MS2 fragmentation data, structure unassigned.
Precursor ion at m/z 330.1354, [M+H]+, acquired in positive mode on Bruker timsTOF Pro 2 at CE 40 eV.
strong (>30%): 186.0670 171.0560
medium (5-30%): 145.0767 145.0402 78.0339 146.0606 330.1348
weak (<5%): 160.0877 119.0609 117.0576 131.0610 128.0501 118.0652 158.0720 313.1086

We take [M+H]+, so the intact neutral weighs 330.1354 - 1.0073 = 329.1281 Da.
Searched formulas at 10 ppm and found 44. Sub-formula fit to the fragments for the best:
C19H15N5O +1.4 ppm, 99%
C16H16FN5O2 -2.1 ppm, 99%
C17H20N3O2P -3.6 ppm, 99%
C18H20ClN3O -4.2 ppm, 99%
Parsimony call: C19H15N5O (+1.4 ppm, RDBE 15) beats C16H16FN5O2, which covers the fragments equally but needs more heteroatom kinds.
Taking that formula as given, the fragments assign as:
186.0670 C10H8N3O+, loss of C9H8N2
171.0560 C10H7N2O+, loss of C9H9N3
160.0877 C9H10N3+, loss of C10H6N2O
145.0767 C9H9N2+, loss of C10H7N3O
78.0339 C5H4N+, loss of C14H12N4O
Fragment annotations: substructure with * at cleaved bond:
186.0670 *C(=O)c1cnn(-c2ccccn2)c1C
171.0560 *C(=O)Nc1cnc2ccccc2c1
160.0877 *c1cnn(-c2ccccn2)c1C
145.0767 *Nc1cnc2ccccc2c1
Answer: 5-methyl-1-(pyridin-2-yl)-N-(quinolin-3-yl)-1H-pyrazole-4-carboxamide; C19H15N5O; c1ccc2cc(NC(=O)c3cnn(-c4ccccn4)c3C)cnc2c1
